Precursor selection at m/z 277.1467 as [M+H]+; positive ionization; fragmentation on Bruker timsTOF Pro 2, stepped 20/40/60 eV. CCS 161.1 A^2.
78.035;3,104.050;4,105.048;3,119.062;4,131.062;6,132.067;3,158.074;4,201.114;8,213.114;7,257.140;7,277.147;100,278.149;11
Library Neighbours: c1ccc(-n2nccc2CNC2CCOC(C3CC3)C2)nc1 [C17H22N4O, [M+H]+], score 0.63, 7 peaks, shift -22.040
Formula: C14H17FN4O
Fragments: 257.140 C14H17N4O+; 213.114 C12H13N4+; 201.114 C11H13N4+; 132.067 C8H8N2+; 104.050 C4H7FNO+
Smiles: Cc1cnn(-c2cccc(N3CCOC(CF)C3)n2)c1
